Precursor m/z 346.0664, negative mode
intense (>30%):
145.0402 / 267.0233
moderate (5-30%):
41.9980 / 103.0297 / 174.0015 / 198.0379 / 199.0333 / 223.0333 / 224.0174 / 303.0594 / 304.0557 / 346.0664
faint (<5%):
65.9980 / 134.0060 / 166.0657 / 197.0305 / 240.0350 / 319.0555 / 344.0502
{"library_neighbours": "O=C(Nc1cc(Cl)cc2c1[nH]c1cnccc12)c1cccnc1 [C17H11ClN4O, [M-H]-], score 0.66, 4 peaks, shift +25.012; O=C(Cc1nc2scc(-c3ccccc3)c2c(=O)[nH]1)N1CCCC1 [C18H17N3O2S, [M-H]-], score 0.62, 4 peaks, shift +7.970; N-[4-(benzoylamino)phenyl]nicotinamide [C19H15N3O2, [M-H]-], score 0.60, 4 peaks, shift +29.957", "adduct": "[M-H]-", "candidate_formulas": "C19H10F5N (+1.0 ppm), C11H21Cl2FN3O2P (+1.2 ppm), C19H13N3O2S (+2.4 ppm), C9H17ClF2N5O3P (+3.2 ppm), C12H23Cl2NO4S (+3.4 ppm); 54 CHNOPSFCl formulas within 5 ppm", "formula": "C19H13N3O2S", "diagnostic_ions": "41.9980 = cyanate", "smiles": "O=C(Nc1ccc(-c2nc3ccccc3s2)c(O)c1)c1cccnc1", "instrument": "Orbitrap ID-X", "collision_energy": "NCE 60%"}
